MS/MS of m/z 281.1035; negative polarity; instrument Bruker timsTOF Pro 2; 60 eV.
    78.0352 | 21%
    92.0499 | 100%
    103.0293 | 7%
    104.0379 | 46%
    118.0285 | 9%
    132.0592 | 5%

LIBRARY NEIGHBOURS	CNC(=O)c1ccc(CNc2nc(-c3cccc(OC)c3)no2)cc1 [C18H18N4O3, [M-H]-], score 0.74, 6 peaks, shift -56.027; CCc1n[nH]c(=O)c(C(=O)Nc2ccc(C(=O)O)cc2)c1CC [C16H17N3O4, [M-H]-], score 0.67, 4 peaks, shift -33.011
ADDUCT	[M-H]-
NEUTRAL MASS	282.1117
FORMULA	C15H14N4O2
FRAGMENTS	92.0499 C6H6N-, 78.0352 C5H4N-
RDBE	11
SMILES	COc1cccc(-c2noc(NCc3ccncc3)n2)c1
